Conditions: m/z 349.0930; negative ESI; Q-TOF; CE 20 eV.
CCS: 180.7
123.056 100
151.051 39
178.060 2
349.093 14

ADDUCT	[M-H]-
FORMULA	C16H13F3N4O2
NAME	5,6-dimethyl-3-({3-[3-(trifluoromethyl)phenyl]-1,2,4-oxadiazol-5-yl}methyl)-3,4-dihydropyrimidin-4-one
SMILES	Cc1ncn(Cc2nc(-c3cccc(C(F)(F)F)c3)no2)c(=O)c1C
